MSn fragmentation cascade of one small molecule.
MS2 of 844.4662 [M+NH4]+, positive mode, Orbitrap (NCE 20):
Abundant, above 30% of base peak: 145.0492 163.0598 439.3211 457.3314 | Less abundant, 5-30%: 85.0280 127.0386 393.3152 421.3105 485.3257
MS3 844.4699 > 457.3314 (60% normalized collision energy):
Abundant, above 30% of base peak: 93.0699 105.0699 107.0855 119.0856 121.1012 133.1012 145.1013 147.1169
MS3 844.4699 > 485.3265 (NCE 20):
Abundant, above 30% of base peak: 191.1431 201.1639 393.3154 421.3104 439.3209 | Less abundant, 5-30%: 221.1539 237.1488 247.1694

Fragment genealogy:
C42H70NO16+ -(C13H25NO12)-> C29H45O4+
C42H70NO16+ -(C12H25NO11)-> C30H45O5+
1. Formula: C42H66O16
2. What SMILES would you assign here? CC1CCC2(C(=O)OC3OC(COC4OC(CO)C(O)C(O)C4O)C(O)C(O)C3O)CCC3(C)C(=CCC4C5(C)CCC(O)C(C)(C(=O)O)C5CCC43C)C2C1(C)O
